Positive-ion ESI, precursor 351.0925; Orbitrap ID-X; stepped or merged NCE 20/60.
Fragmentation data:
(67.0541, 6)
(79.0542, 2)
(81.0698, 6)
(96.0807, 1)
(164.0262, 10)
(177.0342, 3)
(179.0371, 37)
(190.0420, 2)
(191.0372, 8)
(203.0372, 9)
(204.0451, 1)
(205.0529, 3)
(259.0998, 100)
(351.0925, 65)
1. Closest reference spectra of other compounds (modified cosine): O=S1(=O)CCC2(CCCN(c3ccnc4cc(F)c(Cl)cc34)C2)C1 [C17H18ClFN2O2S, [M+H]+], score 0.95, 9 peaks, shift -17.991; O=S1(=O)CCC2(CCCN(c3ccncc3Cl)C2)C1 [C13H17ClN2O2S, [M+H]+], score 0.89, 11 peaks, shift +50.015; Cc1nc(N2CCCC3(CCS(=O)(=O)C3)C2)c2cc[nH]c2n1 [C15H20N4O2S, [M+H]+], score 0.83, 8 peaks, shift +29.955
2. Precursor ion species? [M+H]+
3. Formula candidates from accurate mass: C9H14F4N4O6 (+0.8 ppm), C17H19ClN2O2S (-1.0 ppm), C8H21ClFN6O2PS (-1.3 ppm), C11H20F2O8S (+1.5 ppm), C14H20ClFN2O3S (-4.3 ppm); 56 CHNOPSFCl formulas within 5 ppm
4. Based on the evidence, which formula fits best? C17H19ClN2O2S
5. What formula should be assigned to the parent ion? C17H20ClN2O2S+
6. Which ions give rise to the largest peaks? 259.0998 C15H16ClN2+; 203.0372 C11H8ClN2+; 191.0372 C10H8ClN2+; 179.0371 C9H8ClN2+; 164.0262 C9H7ClN+; 81.0698 C6H9+; 67.0541 C5H7+
7. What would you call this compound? 7-(7-chloroquinolin-4-yl)-2lambda6-thia-7-azaspiro[4.5]decane-2,2-dione
8. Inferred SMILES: O=S1(=O)CCC2(CCCN(c3ccnc4cc(Cl)ccc34)C2)C1
